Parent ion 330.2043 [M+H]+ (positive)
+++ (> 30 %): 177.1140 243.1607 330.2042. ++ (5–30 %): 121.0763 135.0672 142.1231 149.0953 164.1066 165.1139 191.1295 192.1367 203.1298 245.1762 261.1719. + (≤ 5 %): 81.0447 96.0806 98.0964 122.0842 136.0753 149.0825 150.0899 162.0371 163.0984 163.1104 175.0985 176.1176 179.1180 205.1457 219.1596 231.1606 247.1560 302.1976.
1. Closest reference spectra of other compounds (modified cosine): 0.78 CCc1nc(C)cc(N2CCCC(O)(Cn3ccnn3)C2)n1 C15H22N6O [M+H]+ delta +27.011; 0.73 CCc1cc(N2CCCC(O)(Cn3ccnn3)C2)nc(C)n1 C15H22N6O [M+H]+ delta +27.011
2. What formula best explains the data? C16H23N7O
3. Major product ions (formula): 245.1762 C14H21N4+; 243.1607 C14H19N4+; 177.1140 C9H13N4+
4. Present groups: alcohol, piperidine, pyrrolidine, pyrimidine
5. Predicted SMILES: C1N(c2cc(N3CCCC3)ncn2)CCCC1(O)Cn1ccnn1
6. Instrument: Bruker timsTOF Pro 2
7. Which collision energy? stepped 20/40/60 eV
8. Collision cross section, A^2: 174.6
